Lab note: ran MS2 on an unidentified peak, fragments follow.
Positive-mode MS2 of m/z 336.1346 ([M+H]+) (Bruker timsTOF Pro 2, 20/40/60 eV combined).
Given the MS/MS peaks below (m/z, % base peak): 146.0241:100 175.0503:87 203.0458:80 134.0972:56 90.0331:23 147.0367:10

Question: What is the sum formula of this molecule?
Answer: C19H17N3O3
Question: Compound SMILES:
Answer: Cc1cccc2c1CCN2C(=O)Cn1c(=O)[nH]c2ccccc2c1=O
